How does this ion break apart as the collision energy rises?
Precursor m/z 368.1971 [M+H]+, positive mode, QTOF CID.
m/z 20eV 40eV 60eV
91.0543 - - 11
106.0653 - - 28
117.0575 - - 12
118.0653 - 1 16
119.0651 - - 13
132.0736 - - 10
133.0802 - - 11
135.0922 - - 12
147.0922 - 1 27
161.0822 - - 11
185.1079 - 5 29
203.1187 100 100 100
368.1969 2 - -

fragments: 203.1187 C12H15N2O+; 185.1079 C12H13N2+; 161.0822 C10H11NO+; 147.0922 C9H11N2+; 135.0922 C8H11N2+; 118.0653 C8H8N+; 117.0575 C8H7N+; 106.0653 C7H8N+
formula: C21H25N3O3
smiles: CCOc1ccccc1NC(=O)C(C)Nc1cccc(N2CCCC2=O)c1
name: N-(2-ethoxyphenyl)-2-{[3-(2-oxopyrrolidin-1-yl)phenyl]amino}propanamide
